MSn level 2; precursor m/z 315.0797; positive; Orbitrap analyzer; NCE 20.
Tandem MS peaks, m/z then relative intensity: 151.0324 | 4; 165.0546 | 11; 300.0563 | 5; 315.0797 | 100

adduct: [M+H]+
candidate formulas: C16H14N2O3S (-0.3 ppm), C12H18F3O2PS (+2.2 ppm), C10H15N6O2PS (+3.0 ppm), C9H11FN8O2S (+4.6 ppm); 35 CHNOPSFCl formulas within 5 ppm
formula: C16H14N2O3S
smiles: COc1cccc(C(=O)Nc2ccc3ncsc3c2)c1OC
